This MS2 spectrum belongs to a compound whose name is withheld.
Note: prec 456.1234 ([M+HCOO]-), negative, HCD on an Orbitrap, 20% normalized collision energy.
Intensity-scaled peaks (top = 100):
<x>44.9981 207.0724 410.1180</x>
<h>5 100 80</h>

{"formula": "C21H21N3O4S", "groups": "amide, thioether, benzene ring", "smiles": "CCCCC(=O)Nc1ccc(SCc2nnc(-c3ccc4c(c3)OCO4)o2)cc1", "name": "N-[4-({[5-(2H-1,3-BENZODIOXOL-5-YL)-1,3,4-OXADIAZOL-2-YL]METHYL}SULFANYL)PHENYL]PENTANAMIDE"}
